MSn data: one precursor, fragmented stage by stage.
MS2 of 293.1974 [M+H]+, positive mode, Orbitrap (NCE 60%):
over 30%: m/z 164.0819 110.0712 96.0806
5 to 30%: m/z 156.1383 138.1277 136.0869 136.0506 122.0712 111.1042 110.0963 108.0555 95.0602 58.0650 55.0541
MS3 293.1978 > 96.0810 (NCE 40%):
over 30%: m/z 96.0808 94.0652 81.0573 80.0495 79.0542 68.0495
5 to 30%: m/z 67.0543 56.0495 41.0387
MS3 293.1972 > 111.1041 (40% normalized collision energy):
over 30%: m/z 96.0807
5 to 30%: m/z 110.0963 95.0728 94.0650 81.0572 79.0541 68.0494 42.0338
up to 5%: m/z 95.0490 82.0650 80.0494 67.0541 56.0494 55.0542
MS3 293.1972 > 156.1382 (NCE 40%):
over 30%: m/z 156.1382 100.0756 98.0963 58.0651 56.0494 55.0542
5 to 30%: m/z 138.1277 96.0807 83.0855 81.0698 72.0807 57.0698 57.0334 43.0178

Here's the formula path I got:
C15H25N4O2+ -(C9H15N3O2)-> C6H10N+
C15H25N4O2+ -(C8H12N3O2)-> C7H13N+
C15H25N4O2+ -(C6H7N3O)-> C9H18NO+
- Which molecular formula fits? C15H24N4O2
- Structure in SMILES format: C1CC(O)C(C)(C)CN1C1CCN(c2cnn(C)c2)C1=O
